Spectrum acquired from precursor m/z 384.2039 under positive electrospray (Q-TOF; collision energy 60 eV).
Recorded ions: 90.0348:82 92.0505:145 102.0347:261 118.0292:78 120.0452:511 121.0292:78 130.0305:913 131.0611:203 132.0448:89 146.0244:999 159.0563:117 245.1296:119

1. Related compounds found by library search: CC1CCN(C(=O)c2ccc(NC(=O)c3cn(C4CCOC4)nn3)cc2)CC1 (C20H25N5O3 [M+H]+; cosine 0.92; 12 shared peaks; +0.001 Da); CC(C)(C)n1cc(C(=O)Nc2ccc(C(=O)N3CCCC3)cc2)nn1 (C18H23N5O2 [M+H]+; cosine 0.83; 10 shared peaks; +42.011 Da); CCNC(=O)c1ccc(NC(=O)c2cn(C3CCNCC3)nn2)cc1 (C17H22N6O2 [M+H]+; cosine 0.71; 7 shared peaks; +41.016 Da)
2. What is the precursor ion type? [M+H]+
3. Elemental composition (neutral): C20H25N5O3
4. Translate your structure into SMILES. C1CCCCN(C(=O)c2ccc(NC(=O)c3cn(C4CCOC4)nn3)cc2)C1
5. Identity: N-[4-(azepane-1-carbonyl)phenyl]-1-(oxolan-3-yl)-1H-1,2,3-triazole-4-carboxamide
